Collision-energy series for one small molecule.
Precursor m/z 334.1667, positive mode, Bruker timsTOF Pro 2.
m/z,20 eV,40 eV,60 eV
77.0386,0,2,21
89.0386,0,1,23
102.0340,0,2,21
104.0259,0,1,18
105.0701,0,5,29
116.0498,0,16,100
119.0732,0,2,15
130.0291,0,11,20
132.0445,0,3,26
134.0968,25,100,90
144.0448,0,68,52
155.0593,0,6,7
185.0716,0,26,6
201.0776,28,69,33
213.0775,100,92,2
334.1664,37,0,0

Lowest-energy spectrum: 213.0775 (C11H9N4O+) on top. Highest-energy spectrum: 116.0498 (C8H6N+) on top.
{"adduct": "[M+H]+", "fragments": "213.0775 C11H9N4O+, 201.0776 C10H9N4O+, 134.0968 C9H12N+, 119.0732 C8H9N+, 116.0498 C8H6N+, 105.0701 C8H9+, 102.0340 C7H4N+, 89.0386 C7H5+", "formula": "C19H19N5O", "smiles": "Cc1cccc(NCc2nnc3n(C)c(=O)c4ccccc4n23)c1C"}
